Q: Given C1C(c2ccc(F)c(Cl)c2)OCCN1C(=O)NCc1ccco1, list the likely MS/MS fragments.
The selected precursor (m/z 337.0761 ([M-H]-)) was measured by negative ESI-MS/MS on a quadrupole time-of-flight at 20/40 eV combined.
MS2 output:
LOW (0-5%) | 194.037,214.087
MID (5-30%) | 184.032
HIGH (30-100%) | 171.001,214.045
CCS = 180.0
